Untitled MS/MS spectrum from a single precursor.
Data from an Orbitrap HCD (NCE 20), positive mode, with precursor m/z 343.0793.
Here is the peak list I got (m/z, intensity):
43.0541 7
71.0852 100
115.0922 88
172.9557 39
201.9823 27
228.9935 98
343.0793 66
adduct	[M+H-H2O]+
neutral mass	360.0815
precursor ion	C14H18BCl2N2O3+
fragments	228.9935 C9H7Cl2N2O+; 201.9823 C8H6Cl2NO+; 172.9557 C7H3Cl2O+; 115.0922 C5H12BO2+; 71.0852 C5H11+; 43.0541 C3H7+
formula	C14H19BCl2N2O4
rdbe	6
class	Benzene and substituted derivatives / Benzoic acids and derivatives
groups	amide, benzene ring, aryl chloride
smiles	CC(C)CC(NC(=O)CNC(=O)c1cc(Cl)ccc1Cl)B(O)O
name	Ixazomib
